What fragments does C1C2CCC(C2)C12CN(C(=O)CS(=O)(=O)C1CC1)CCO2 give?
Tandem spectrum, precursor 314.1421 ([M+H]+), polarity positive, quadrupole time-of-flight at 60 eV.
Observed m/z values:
intense (30-100%): 77.0392 [C6H5+],79.0549 [C6H7+]
moderate (5-30%): 91.0547 [C7H7+],105.0702 [C8H9+],107.0863 [C8H11+],138.0916 [C8H12NO+],168.1384 [C10H18NO+]
faint (0-5%): 81.0705 [C6H9+],82.0653 [C5H8N+],85.0527 [C4H7NO+],86.0365 [C4H6O2+],93.0696 [C7H9+],94.0657 [C6H8N+],98.0606 [C5H8NO+],100.0756 [C5H10NO+],108.0808 [C7H10N+],120.0819 [C8H10N+],122.0974 [C8H12N+],124.1129 [C8H14N+]
